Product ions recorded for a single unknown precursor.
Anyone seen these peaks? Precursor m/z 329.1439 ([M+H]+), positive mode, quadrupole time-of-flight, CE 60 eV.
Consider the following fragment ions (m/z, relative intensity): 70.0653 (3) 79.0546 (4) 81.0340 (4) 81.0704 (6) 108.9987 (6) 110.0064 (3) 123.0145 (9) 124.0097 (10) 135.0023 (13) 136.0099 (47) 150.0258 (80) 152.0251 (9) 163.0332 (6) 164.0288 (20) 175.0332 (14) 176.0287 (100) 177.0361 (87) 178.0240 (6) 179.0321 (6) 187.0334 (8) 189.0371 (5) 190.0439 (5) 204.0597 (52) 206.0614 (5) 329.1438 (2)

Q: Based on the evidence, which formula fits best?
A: C17H20N4OS
Q: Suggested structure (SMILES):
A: O=C(C1CCCN1c1ncnc2sccc12)N1CC2CCC1C2
